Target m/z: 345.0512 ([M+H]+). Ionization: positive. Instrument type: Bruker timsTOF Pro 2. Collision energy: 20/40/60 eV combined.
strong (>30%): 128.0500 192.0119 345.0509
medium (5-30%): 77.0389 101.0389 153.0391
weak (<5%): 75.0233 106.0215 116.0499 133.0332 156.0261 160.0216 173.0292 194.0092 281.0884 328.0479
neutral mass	344.0431
precursor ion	C17H11F2N2O2S+
fragments	194.0092 C6H6F2NO2S+, 192.0119 C9H6NO2S+, 128.0500 C9H6N+, 101.0389 C8H5+, 77.0389 C6H5+
diagnostic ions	77.0389 = phenyl
formula	C17H10F2N2O2S
rdbe	13
groups	aniline nitrogen; sulfonamide; benzene ring; pyridine; aryl fluoride; alkyne
smiles	C#Cc1cc(F)c(NS(=O)(=O)c2cccc3cccnc23)c(F)c1
